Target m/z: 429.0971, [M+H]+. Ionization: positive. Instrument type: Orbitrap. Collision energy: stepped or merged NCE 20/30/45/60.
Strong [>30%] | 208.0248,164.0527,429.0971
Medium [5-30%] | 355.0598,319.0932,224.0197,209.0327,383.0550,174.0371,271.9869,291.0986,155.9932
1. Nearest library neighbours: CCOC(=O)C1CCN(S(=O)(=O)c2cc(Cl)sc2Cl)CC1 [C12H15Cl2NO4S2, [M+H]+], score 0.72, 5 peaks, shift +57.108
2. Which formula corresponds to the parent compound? C18H24N2O4S3
3. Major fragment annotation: 355.0598 C15H19N2O2S3+; 224.0197 C10H10NOS2+; 208.0248 C10H10NS2+
4. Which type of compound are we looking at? Organoheterocyclic compounds > Piperidines > Piperidinecarboxylic acids and derivatives
5. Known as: ETHYL 1-{[5-(4,5-DIMETHYL-1,3-THIAZOL-2-YL)-2-METHYLTHIOPHEN-3-YL]SULFONYL}PIPERIDINE-3-CARBOXYLATE
6. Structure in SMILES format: CCOC(=O)C1CCCN(S(=O)(=O)c2cc(-c3nc(C)c(C)s3)sc2C)C1
